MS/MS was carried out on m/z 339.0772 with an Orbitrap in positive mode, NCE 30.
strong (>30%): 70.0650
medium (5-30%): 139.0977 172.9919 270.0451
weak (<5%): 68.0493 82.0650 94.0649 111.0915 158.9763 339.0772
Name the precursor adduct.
[M+H]+
Top-ranked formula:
C15H16Cl2N4O
Canonical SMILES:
O=C(CCc1ccc(Cl)c(Cl)c1)N1CCC(n2ccnn2)C1
